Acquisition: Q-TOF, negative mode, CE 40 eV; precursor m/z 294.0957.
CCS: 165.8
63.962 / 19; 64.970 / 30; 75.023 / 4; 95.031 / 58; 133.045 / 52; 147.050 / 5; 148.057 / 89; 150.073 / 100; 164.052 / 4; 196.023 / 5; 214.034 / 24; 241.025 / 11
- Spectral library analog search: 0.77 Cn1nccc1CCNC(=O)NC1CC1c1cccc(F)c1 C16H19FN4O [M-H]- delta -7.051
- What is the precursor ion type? [M-H]-
- Formulas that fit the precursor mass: C12H20Cl2FN3 (+3.9 ppm), C15H18FNO2S (-4.2 ppm), C10H18FN3O4S (+9.4 ppm); 31 CHNOPSFCl formulas within 10 ppm
- Molecular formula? C15H18FNO2S
- Give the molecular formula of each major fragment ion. 150.073 C9H9FN-; 148.057 C9H7FN-; 133.045 C9H6F-; 95.031 C6H4F-; 64.970 HO2S-
- Which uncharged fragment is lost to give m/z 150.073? C6H8O2S
- Degrees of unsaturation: 7
- Annotated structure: C=CCC1(S(=O)(=O)NC2CCc3cc(F)ccc32)CC1
- Which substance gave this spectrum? N-(5-fluoro-2,3-dihydro-1H-inden-1-yl)-1-(prop-2-en-1-yl)cyclopropane-1-sulfonamide
